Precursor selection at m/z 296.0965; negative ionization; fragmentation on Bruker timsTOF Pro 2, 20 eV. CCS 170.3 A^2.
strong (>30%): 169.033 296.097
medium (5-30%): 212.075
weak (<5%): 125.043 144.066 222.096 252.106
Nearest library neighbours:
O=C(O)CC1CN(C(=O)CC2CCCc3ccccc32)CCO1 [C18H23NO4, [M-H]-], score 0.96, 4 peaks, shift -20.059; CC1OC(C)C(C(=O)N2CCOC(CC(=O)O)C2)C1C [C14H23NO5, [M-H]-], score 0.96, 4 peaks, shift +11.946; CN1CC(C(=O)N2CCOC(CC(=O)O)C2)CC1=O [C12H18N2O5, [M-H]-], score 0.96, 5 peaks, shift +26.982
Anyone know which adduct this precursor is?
[M-H]-
Q: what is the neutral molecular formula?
C14H19NO4S
Q: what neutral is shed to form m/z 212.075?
C4H4O2
Proposed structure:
CC(Cc1cccs1)C(=O)N1CCOC(CC(=O)O)C1
